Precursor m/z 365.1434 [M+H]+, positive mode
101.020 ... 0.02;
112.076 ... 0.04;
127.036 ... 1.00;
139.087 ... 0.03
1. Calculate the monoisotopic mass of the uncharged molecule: 364.1347
2. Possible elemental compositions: C16H26Cl2F4 (+3.7 ppm), C17H18F2N4O3 (+3.9 ppm), C10H21FN10S2 (-4.1 ppm), C14H22F2N4O3S (-5.3 ppm), C15H28Cl2F2O3 (-6.1 ppm); 100 CHNOPSFCl formulas within 10 ppm
3. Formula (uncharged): C17H18F2N4O3
4. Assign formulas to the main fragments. 139.087 C7H11N2O+; 127.036 C7H5F2+; 112.076 C6H10NO+
5. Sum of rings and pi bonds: 10
6. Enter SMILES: CCC1(c2nc(CC(=O)NCc3ccc(F)c(F)c3)no2)CCNC1=O
7. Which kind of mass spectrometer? Bruker timsTOF Pro 2
8. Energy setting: 40 eV
